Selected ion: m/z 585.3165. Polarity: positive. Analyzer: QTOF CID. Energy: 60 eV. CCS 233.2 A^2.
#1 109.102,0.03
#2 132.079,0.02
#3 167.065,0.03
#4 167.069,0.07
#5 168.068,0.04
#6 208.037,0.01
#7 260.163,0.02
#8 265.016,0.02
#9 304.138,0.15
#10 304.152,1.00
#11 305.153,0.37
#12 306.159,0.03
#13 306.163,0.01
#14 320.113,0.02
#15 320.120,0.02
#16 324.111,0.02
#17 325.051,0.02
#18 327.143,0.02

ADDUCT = [2M+Na]+
NEUTRAL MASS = 281.1627
FORMULA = C15H23NO4
FRAGMENTS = 304.152 C15H23NNaO4+; 167.069 C9H11O3+
SMILES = O=C(O)C1C2CCCC2CN1C(=O)CCC1CCOC1
NAME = 2-[3-(oxolan-3-yl)propanoyl]-octahydrocyclopenta[c]pyrrole-1-carboxylic acid
